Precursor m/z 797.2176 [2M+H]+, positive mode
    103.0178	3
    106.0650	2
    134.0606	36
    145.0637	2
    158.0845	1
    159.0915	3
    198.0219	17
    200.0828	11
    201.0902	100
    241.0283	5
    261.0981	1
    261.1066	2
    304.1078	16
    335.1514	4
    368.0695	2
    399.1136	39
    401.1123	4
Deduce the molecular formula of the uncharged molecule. C19H18N4O4S
Report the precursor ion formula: C38H37N8O8S2+
Structure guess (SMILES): CNC(=O)c1ccc(S(=O)(=O)Nc2nnc(-c3ccc4c(c3)CCC4)o2)cc1
MS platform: Bruker timsTOF Pro 2
Which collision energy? 60 eV
Collision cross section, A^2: 282.9
